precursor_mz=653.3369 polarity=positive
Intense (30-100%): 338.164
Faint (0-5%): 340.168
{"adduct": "[2M+Na]+", "formula": "C18H22FN3O", "fragments": "338.164 C18H22FN3NaO+", "instrument": "Bruker timsTOF Pro 2", "collision_energy": "20/40/60 eV combined", "ccs": "236.4"}
